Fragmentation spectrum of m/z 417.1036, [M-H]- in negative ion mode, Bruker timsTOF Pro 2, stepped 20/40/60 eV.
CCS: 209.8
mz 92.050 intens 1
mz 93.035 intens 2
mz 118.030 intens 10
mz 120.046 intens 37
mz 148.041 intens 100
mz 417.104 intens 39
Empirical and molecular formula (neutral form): C22H18N4O3S
Assign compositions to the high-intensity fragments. 148.041 C8H6NO2-; 120.046 C7H6NO-; 118.030 C7H4NO-
Which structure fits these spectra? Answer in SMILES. O=C(CCN1C(=O)COc2ccccc21)Nc1ccc(-c2cn3ccsc3n2)cc1
